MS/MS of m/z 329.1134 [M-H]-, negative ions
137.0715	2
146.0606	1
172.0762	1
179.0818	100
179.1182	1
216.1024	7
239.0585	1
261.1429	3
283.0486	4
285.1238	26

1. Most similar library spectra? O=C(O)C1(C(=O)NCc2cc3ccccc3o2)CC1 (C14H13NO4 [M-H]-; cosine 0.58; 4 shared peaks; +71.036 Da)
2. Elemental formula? C17H18N2O5
3. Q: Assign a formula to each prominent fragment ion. 285.1238 C16H17N2O3-, 283.0486 C15H9NO5-, 179.0818 C9H11N2O2-
4. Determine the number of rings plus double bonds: 10
5. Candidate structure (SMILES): CCCc1nc(C(=O)N2CCOc3ccccc3C2C(=O)O)co1
6. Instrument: Orbitrap ID-X
7. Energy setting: 20% (normalized)
